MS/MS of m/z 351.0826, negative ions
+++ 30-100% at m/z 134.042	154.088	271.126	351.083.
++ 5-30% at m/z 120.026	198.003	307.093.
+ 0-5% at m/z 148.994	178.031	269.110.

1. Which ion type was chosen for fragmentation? [M-H]-
2. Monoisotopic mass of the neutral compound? 352.0893
3. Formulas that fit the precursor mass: C16H17FN2O4S (+1.6 ppm), C15H16N2O8 (-2.2 ppm), C11H20N4O5S2 (+6.7 ppm), C12H10F6N6 (+7.8 ppm), C19H19ClF2S (+9.9 ppm); 123 CHNOPSFCl formulas within 10 ppm
4. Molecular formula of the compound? C16H17FN2O4S
5. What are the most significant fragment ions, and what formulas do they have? 307.093 C15H16FN2O2S-; 198.003 C8H5FNO2S-; 154.088 C8H12NO2-; 134.042 C8H5FN-; 120.026 C7H3FN-
6. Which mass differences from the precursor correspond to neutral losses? CO2 (carbon dioxide) to 307.093
7. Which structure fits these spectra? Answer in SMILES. N#Cc1cc(F)ccc1CS(=O)(=O)N1CC2CCCC2C1C(=O)O
8. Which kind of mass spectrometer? Bruker timsTOF Pro 2
9. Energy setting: stepped 20/40/60 eV
10. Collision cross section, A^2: 175.2
